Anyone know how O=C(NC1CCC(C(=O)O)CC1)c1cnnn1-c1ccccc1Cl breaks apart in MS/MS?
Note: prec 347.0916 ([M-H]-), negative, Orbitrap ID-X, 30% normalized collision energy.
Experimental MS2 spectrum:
strong (>30%): 131.0610 150.0111 168.0662
medium (5-30%): 87.0447 124.0764 157.0402 185.0467 239.1185 311.1145
